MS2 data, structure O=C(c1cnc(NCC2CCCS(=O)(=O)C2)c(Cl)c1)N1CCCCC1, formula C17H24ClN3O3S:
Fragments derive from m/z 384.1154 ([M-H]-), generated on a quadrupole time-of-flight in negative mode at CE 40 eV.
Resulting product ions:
(63.9619, 8) [O2S-] (133.0323, 10) [C5H9O2S-] (202.0977, 23) [C11H12N3O-] (202.1067, 5) (238.0752, 57) [C11H13ClN3O-] (239.0837, 3) (320.1538, 3) [C17H23ClN3O-] (384.1171, 100) [C17H23ClN3O3S-]
CCS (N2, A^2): 200.1
